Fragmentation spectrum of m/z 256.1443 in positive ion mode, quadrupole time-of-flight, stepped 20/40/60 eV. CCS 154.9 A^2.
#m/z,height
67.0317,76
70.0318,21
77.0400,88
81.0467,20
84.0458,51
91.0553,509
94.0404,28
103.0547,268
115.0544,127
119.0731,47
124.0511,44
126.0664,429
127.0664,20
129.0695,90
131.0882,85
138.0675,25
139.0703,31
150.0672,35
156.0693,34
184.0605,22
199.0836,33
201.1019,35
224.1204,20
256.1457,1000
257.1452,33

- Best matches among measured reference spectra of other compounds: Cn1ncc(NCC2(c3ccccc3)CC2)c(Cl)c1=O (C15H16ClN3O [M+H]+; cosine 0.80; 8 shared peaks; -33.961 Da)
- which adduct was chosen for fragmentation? [M+H]+
- Predicted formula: C15H17N3O
- Can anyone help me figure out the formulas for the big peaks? 129.0695 C10H9+; 126.0664 C5H8N3O+; 124.0511 C5H6N3O+; 119.0731 C8H9N+; 115.0544 C9H7+; 103.0547 C8H7+; 91.0553 C7H7+; 77.0400 C6H5+
- Groups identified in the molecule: methoxy, benzene ring, pyrimidine
- Report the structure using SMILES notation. COc1ccnc(NCC2(c3ccccc3)CC2)n1
